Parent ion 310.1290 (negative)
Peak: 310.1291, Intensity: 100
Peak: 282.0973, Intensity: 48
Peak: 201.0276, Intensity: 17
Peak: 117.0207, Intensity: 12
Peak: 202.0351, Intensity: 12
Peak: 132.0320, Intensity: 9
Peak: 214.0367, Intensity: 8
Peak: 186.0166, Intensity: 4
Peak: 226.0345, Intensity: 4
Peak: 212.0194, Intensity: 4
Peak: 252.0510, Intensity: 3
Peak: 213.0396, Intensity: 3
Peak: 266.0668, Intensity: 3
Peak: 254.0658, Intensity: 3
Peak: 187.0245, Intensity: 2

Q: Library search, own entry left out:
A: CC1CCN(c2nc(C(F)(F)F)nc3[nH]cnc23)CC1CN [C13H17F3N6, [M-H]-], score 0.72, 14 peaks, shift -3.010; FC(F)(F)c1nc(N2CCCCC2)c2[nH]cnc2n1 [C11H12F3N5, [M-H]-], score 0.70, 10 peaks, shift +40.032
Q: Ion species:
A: [M-H]-
Q: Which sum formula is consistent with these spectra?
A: C14H16F3N5
Q: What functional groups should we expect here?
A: pyrrolidine, imidazole, pyrimidine, trifluoromethyl
Q: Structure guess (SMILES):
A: FC(F)(F)c1nc(N2CCCC2C2CCC2)c2nc[nH]c2n1
Q: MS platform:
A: Bruker timsTOF Pro 2
Q: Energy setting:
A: stepped 20/40/60 eV
Q: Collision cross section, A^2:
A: 167.8
